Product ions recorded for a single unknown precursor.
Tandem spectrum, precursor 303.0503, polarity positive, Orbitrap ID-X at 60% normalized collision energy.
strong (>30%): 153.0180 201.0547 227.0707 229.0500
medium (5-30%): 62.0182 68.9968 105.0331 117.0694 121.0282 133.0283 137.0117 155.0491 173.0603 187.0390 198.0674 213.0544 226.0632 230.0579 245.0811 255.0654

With [M+H]+ as the ion type, we get M = 303.0503 - 1.0073 = 302.0430.
Formula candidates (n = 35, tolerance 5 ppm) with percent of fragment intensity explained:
C7H12ClFN4O6 +0.3 ppm, 79%
C15H10O7 +1.2 ppm, 92%
C10H13F3O5S -1.8 ppm, 76%
C13H12F2O4S +1.9 ppm, 84%
C12H11FO8 -2.6 ppm, 74%
C15H10O7 accounts for the largest share of fragment intensity and is selected (+1.2 ppm, RDBE 11).
Reading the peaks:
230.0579 C13H10O4+, loss of C2HO3
229.0500 C13H9O4+, loss of C2H2O3
227.0707 C14H11O3+, loss of CO4
226.0632 C14H10O3+, loss of CHO4
153.0180 C7H5O4+, loss of C8H6O3
133.0283 C8H5O2+, loss of C7H6O5
121.0282 C7H5O2+, loss of C8H6O5
105.0331 C7H5O+, loss of C8H6O6; benzoyl
68.9968 C3HO2+, loss of C12H10O5
Natural-product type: Shikimates and Phenylpropanoids; Flavonoids; Aurones
These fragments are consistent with Bracteatin, C15H10O7 (O=C1C(=Cc2cc(O)c(O)c(O)c2)Oc2cc(O)cc(O)c21).
